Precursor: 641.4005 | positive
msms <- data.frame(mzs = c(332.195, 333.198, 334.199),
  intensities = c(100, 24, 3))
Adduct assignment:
[2M+Na]+
Neutral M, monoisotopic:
309.2052
What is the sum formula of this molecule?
C16H27N3O3
Fragment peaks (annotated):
332.195 C16H27N3NaO3+
MS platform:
Bruker timsTOF Pro 2
Which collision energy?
20/40/60 eV combined
Collision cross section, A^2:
242.6
